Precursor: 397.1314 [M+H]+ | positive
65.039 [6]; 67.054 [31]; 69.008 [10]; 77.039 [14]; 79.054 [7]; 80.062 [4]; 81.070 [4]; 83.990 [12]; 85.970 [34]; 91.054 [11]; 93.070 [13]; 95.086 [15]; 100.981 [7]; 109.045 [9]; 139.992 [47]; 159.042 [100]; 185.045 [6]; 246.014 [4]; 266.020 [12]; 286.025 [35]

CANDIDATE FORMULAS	C22H21ClN2O3 (+0.1 ppm), C16H26Cl2F4O2 (-1.2 ppm), C14H25ClN4O5S (+1.8 ppm), C16H22F2O9 (+2.4 ppm), C18H19F3N4OS (+2.4 ppm); 172 CHNOPSFCl formulas within 10 ppm
FORMULA	C18H19F3N4OS
PRECURSOR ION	C18H20F3N4OS+
FRAGMENTS	286.025 C11H7F3N3OS+; 159.042 C8H6F3+; 139.992 C4H2N3OS+
DIAGNOSTIC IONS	91.054 = benzyl/tropylium; 77.039 = phenyl
SMILES	O=C(Nc1nnc(Cc2ccc(C(F)(F)F)cc2)s1)N1CC(CC2CC2)C1
INSTRUMENT	Bruker timsTOF Pro 2
COLLISION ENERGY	60 eV
CCS	201.8
